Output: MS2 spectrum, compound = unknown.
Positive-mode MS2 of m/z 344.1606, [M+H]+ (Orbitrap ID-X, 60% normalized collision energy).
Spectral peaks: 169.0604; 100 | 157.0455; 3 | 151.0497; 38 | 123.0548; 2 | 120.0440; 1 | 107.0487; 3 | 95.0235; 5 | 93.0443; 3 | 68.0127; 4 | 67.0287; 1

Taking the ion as [M+H]+, the neutral mass is 344.1606 - 1.0073 = 343.1533 Da.
Of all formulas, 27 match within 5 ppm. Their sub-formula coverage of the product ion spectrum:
C18H21N3O4 +0.3 ppm, 98%
C13H22ClN7O2 +2.8 ppm, 98%
C15H22FN3O5 -3.0 ppm, 98%
C11H18FN9O3 +4.8 ppm, 100%
Equal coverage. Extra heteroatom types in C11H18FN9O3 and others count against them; C18H21N3O4 stands (+0.3 ppm, RDBE 10).
Taking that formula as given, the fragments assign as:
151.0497 C7H7N2O2+, loss of C11H15NO2
95.0235 C4H3N2O+, loss of C14H19NO3
Fragmentation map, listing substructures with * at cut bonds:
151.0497 *C(=O)c1cc2n(n1)CCCO2
We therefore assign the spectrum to CCCCOC(=O)c1ccc(NC(=O)c2cc3n(n2)CCCO3)cc1, a compound of formula C18H21N3O4.
